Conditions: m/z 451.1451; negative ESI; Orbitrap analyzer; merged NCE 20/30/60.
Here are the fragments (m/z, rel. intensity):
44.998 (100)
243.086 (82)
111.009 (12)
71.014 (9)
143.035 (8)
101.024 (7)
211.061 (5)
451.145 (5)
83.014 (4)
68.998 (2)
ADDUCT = [M+HCOO]-
FORMULA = C17H26O11
SMILES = C12C(C(=O)OC)=COC(OC3OC(CO)C(O)C(O)C3O)C1C(C)C(O)C2O
NAME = 6beta-hydroxyloganin
REPORTED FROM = Nyctanthes arbor-tristis, Citharexylum spinosum, Citharexylum fruticosum and 2 more
